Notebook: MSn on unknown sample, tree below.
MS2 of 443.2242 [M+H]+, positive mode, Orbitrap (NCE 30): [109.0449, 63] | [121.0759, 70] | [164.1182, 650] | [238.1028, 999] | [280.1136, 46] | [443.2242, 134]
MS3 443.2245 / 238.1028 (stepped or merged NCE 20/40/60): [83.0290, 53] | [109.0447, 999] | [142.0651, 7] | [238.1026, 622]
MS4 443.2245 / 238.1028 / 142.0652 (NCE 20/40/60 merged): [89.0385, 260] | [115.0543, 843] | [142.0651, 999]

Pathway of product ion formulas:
C27H28FN4O+, minus C11H15N3O gives C16H13FN+, minus C6H5F gives C10H8N+
- what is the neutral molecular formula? C27H27FN4O
- What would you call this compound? 3-{1-[(2-FLUOROPHENYL)METHYL]-1H-INDOL-3-YL}-1-[4-(PYRIDIN-2-YL)PIPERAZIN-1-YL]PROPAN-1-ONE
- Please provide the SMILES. O=C(CCc1cn(Cc2ccccc2F)c2ccccc12)N1CCN(c2ccccn2)CC1
